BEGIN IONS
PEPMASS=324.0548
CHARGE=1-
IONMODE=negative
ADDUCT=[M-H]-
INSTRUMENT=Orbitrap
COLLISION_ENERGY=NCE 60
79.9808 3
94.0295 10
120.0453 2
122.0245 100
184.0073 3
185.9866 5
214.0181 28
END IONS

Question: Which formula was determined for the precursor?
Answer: C14H14NO6S-
Question: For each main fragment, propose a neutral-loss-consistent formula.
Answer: 214.0181 C8H8NO4S-, 185.9866 C6H4NO4S-, 94.0295 C5H4NO-, 79.9808 H2NO2S-
Question: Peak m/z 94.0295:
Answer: C5H4NO-
Question: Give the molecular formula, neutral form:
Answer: C14H15NO6S
Question: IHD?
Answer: 8
Question: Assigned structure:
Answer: O=C(O)C1C=CC(NS(=O)(=O)c2ccc3c(c2)OCCO3)C1
